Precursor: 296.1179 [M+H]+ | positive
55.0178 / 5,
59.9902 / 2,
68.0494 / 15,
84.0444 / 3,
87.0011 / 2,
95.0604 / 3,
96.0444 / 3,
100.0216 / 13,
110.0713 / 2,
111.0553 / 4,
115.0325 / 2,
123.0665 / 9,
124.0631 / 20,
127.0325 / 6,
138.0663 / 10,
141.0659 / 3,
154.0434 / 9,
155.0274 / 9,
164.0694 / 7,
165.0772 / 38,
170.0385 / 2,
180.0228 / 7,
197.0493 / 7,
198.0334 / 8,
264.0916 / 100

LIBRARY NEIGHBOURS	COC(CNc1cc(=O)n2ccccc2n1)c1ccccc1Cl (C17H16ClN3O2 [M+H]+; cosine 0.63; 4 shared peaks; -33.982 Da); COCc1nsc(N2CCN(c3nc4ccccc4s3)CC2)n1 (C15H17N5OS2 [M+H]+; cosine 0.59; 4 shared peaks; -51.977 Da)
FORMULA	C12H17N5O2S
FRAGMENTS	264.0916 C11H14N5OS+, 155.0274 C6H7N2OS+, 154.0434 C6H8N3S+, 138.0663 C6H8N3O+, 127.0325 C5H7N2S+, 124.0631 C6H8N2O+, 111.0553 C5H7N2O+, 55.0178 C3H3O+
GROUPS	methoxy, pyrimidine
SMILES	COC(C)(C)c1nsc(NCc2nc(C)cc(=O)[nH]2)n1
INSTRUMENT	Orbitrap ID-X, MSn scans merged into one pseudo-MS2
COLLISION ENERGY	NCE 15/20/40/60 merged
